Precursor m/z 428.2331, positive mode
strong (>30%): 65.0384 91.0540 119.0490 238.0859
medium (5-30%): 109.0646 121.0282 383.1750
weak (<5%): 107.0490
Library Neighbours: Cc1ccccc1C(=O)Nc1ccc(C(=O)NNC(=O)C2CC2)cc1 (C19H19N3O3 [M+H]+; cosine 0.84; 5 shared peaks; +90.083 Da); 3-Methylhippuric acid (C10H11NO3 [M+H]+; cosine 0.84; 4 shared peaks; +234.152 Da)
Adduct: [M+H]+
Candidate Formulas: C27H29N3O2 (-0.4 ppm), C19H33N5O4S (+1.2 ppm), C20H34F4NO2P (-1.2 ppm); 45 CHNOPSFCl formulas within 5 ppm
Formula: C27H29N3O2
Fragments: 383.1750 C25H23N2O2+, 238.0859 C15H12NO2+, 119.0490 C8H7O+, 107.0490 C7H7O+, 91.0540 C7H7+, 65.0384 C5H5+
Class: Anilides
Smiles: C1(N(C)C)CCCN(C(=O)c2ccc(NC(=O)c3ccccc3C)cc2)c2ccccc21
Name: Mozavaptan
Instrument: Orbitrap ID-X, MSn scans merged into one pseudo-MS2
Collision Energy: merged NCE 20/30/40/60
